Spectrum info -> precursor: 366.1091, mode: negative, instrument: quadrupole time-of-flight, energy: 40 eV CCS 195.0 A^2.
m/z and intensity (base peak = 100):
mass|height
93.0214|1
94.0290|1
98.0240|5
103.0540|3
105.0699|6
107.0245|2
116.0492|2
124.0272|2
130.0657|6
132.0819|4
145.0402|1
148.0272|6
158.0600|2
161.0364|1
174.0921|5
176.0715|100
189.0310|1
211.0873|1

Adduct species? [M-H]-. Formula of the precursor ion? C19H16N3O5-. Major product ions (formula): 176.0715 C10H10NO2-; 174.0921 C11H12NO-; 132.0819 C9H10N-; 130.0657 C9H8N-; 105.0699 C8H9-; 103.0540 C8H7-; 98.0240 C4H4NO2-. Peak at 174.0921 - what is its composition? C11H12NO-. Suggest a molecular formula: C19H17N3O5. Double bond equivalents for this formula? 13. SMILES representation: C(Cc1nc(-c2ccco2)no1)C(=O)N1Cc2ccccc2CC1C(=O)O.
